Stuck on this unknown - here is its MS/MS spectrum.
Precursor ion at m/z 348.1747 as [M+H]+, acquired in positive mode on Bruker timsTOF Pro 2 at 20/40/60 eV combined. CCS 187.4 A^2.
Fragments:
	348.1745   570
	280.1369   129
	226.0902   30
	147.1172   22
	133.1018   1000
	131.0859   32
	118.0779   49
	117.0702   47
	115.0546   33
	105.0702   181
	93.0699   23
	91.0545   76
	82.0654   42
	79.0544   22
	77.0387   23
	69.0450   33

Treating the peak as [M+H]+ leaves a neutral of 348.1747 - 1.0073 = 347.1674 Da.
Of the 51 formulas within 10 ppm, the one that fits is C18H25N3O2S (+1.9 ppm, RDBE 8).
So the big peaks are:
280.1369 C15H22NO2S+, loss of C3H4N2
133.1018 C10H13+, loss of C8H13N3O2S
118.0779 C9H10+, loss of C9H16N3O2S
117.0702 C9H9+, loss of C9H17N3O2S
82.0654 C5H8N+, loss of C13H18N2O2S
Q: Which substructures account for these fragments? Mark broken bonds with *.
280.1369 *C1CCN(S(=O)(=O)c2c(C)c(C)cc(C)c2C)CC1
133.1018 *c1c(C)c(C)cc(C)c1C
82.0654 *C1CCN(*)CC1
Solution: 4-(1H-imidazol-1-yl)-1-(2,3,5,6-tetramethylbenzenesulfonyl)piperidine (C18H25N3O2S), SMILES Cc1cc(C)c(C)c(S(=O)(=O)N2CCC(n3ccnc3)CC2)c1C.
